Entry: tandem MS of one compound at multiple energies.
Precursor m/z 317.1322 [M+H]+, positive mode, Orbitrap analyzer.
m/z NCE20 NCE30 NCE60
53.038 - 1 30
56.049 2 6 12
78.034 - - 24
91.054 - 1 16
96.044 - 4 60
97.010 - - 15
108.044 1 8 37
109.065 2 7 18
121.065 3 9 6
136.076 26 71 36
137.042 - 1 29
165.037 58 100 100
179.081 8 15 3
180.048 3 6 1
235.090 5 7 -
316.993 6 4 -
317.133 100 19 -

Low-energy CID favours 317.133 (C17H21N2O2S+), whereas high-energy CID favours 165.037 (C9H9OS+).
Q: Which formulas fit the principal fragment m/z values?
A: 179.081 C9H11N2O2+, 165.037 C9H9OS+, 137.042 C8H9S+, 136.076 C8H10NO+, 108.044 C6H6NO+, 97.010 C5H5S+, 78.034 C5H4N+, 56.049 C3H6N+
Q: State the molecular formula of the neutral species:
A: C17H20N2O2S
Q: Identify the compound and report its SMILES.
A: C1CCc2scc(C(=O)NN=C(CC)c3ccc(C)o3)c2C1
